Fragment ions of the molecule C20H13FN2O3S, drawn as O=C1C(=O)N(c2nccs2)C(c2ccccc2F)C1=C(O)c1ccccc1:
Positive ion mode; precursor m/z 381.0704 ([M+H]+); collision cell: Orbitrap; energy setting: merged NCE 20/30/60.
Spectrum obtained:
95.049 8
105.033 100
165.070 2
185.076 18
235.076 4 C16H11O2+
239.027 11 C13H7N2OS+
253.066 40 C16H10FO2+
271.077 3
333.069 2 C19H13N2O2S+
335.065 9 C19H12FN2OS+
361.064 3 C20H13N2O3S+
381.070 26 C20H14FN2O3S+
